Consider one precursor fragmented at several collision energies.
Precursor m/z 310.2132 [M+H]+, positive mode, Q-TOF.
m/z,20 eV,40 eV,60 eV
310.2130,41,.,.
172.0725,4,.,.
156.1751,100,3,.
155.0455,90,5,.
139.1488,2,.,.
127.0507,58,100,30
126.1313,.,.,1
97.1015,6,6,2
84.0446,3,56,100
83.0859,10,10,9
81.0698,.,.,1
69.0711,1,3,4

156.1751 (C10H22N+) is most intense at low collision energy but is overtaken by 84.0446 (C4H6NO+) at high collision energy.
Give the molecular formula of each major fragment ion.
156.1751 C10H22N+; 155.0455 C6H7N2O3+; 127.0507 C5H7N2O2+; 84.0446 C4H6NO+; 83.0859 C6H11+
Write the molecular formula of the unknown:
C16H27N3O3
Give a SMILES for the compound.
CCCC1(CCC)CCCN1C(=O)CN1CCC(=O)NC1=O
Which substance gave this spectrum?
1-[2-(2,2-dipropylpyrrolidin-1-yl)-2-oxoethyl]-1,3-diazinane-2,4-dione
